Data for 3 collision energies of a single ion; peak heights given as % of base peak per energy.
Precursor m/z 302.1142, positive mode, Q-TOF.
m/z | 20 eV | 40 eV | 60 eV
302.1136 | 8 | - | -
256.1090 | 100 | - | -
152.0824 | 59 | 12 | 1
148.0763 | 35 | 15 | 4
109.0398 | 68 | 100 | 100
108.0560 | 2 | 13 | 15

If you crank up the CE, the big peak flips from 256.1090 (C14H14N3O2+) to 109.0398 (C5H5N2O+).
1. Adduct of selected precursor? [M+H]+
2. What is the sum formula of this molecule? C15H15N3O4
3. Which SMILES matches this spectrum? Cn1ccc(C(=O)N2CCOc3ccccc3C2C(=O)O)n1
